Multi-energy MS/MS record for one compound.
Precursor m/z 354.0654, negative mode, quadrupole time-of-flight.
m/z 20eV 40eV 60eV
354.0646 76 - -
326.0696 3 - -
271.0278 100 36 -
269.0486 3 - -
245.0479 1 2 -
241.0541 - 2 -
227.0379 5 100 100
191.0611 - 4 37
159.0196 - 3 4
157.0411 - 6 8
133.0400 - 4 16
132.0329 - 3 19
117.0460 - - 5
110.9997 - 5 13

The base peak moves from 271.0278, C14H8ClN2O2-, at the lowest energy to 227.0379, C13H8ClN2-, at the highest.
- Adduct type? [M-H]-
- Elemental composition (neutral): C18H14ClN3O3
- Resolved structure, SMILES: Cc1cc(C(=O)Nc2ccccc2NC(=O)c2ccc(Cl)cc2)on1
